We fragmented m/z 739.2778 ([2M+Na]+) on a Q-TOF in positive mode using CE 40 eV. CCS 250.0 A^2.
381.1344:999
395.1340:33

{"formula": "C18H19FN4O3", "rdbe": "11"}
